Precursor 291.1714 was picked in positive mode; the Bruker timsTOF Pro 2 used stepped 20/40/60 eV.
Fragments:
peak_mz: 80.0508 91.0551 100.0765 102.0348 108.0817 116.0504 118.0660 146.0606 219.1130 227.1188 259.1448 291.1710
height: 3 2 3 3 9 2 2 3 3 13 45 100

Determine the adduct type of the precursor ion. [M+H]+. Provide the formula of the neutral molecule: C16H22N2O3. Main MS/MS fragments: 259.1448 C15H19N2O2+; 227.1188 C14H15N2O+; 146.0606 C9H8NO+; 108.0817 C7H10N+; 100.0765 C5H10NO+. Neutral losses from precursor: CH4O (methanol) to 259.1448. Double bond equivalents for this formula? 7. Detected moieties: methoxy, tertiary amine, nitrile, benzene ring, pyrrolidine. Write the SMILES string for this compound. COCC1CC(OC)CN1CCOc1cccc(C#N)c1.
